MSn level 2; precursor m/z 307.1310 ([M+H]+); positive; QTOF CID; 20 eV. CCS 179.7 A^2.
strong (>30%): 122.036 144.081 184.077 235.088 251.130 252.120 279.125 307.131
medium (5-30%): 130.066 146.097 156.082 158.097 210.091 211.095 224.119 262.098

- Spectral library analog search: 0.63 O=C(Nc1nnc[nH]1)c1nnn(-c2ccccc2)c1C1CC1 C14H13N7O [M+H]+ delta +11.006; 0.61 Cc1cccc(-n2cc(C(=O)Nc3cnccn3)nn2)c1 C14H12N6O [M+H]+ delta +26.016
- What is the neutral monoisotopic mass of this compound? 306.1229
- Chemical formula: C16H14N6O
- Write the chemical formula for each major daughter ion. 122.036 C5H4N3O+
- Sum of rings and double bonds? 13
- 2D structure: c1ccccc1-n1nnc(C(=O)Nc2cncnc2)c1C1CC1
- Exam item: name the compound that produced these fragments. 5-cyclopropyl-1-phenyl-N-(pyrimidin-5-yl)-1H-1,2,3-triazole-4-carboxamide
